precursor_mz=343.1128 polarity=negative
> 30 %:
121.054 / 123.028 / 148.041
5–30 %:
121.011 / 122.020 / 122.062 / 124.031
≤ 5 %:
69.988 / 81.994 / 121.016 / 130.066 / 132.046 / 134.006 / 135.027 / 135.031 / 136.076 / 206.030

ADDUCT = [M-H]-
CANDIDATE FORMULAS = C13H23F2O6P (+0.1 ppm), C18H20N2O3S (+1.8 ppm), C23H17FO2 (-3.4 ppm), C20H18F2O3 (-6.8 ppm); 80 CHNOPSFCl formulas within 10 ppm
FORMULA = C18H20N2O3S
SMILES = COc1ccc(C)cc1NC(=O)CNC(=O)c1cc2c(s1)CCC2
INSTRUMENT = Bruker timsTOF Pro 2
COLLISION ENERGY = 60 eV
CCS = 190.2
